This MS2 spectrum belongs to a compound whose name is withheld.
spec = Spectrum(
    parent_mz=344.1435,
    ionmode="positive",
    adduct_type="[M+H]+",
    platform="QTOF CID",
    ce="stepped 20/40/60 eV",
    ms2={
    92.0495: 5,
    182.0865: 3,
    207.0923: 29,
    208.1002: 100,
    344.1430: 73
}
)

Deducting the [M+H]+ adduct from the precursor gives 344.1435 - 1.0073 = 343.1362 Da.
The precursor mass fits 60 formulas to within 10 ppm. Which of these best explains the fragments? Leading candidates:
C13H16F3N7O -1.8 ppm, 100%
C18H21N3O2S +2.3 ppm, 100%
C13H22ClN7S +4.8 ppm, 100%
Both C18H21N3O2S and C13H16F3N7O account for the product ions equally. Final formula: C18H21N3O2S (+2.3 ppm, RDBE 10).
My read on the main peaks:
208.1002 C14H12N2+, loss of C4H10NO2S
207.0923 C14H11N2+, loss of C4H11NO2S
Bond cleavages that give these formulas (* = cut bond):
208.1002 *c1ccc(-c2cn3ccc(C)cc3n2)cc1
207.0923 *c1ccc(-c2cn3ccc(C)cc3n2)cc1
What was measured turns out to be CCN(CC)S(=O)(=O)c1ccc(-c2cn3ccc(C)cc3n2)cc1, i.e. C18H21N3O2S.
